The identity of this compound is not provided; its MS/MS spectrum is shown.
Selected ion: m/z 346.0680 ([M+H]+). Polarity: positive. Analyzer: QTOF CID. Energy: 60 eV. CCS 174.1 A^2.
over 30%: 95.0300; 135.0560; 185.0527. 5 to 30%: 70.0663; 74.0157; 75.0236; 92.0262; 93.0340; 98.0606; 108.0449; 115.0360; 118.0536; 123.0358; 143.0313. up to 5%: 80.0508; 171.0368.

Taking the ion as [M+H]+, the neutral mass is 346.0680 - 1.0073 = 345.0607 Da.
Within 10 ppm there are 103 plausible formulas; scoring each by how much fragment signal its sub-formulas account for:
C14H9F2N7S -0.3 ppm, 100%
C10H14F3N3O5S +0.3 ppm, 100%
C8H8F5N7O3 -0.4 ppm, 100%
C11H7F4N7O2 +2.9 ppm, 100%
C13H13F2N3O4S +3.6 ppm, 100%
On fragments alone C13H13F2N3O4S and C14H9F2N7S are a draw. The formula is C13H13F2N3O4S (+3.6 ppm, RDBE 8).
Reading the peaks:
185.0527 C8H7F2N2O+, loss of C5H7NO3S
143.0313 C7H5F2O+, loss of C6H9N3O3S
115.0360 C6H5F2+, loss of C7H9N3O4S
93.0340 C6H5O+, loss of C7H9F2N3O3S
70.0663 C4H8N+, loss of C9H6F2N2O4S
The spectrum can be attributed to 5-{3-[4-(difluoromethoxy)phenyl]-1,2,4-oxadiazol-5-yl}-2-methyl-1lambda6,2-thiazolidine-1,1-dione, C13H13F2N3O4S, CN1CCC(c2nc(-c3ccc(OC(F)F)cc3)no2)S1(=O)=O.
